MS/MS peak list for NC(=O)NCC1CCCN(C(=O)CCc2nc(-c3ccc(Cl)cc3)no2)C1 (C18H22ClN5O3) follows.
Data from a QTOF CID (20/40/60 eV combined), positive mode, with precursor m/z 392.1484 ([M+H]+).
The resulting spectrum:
81.0711 (4.9), 141.1034 (9.5), 167.0819 (7.2), 195.1137 (21.3), 207.0328 (8.0)
223.1086 (91.4), 349.1432 (4.2), 375.1226 (100.0)
